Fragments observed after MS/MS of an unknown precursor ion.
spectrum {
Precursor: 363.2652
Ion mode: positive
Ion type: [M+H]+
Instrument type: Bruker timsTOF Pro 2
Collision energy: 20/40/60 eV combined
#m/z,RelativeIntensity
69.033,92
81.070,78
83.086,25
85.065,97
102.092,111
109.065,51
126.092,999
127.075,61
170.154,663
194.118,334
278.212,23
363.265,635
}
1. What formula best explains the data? C21H34N2O3
2. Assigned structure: O=C(NC1CCC(C(=O)N(CC2CCCO2)C2CCCC2)CC1)C1CC1
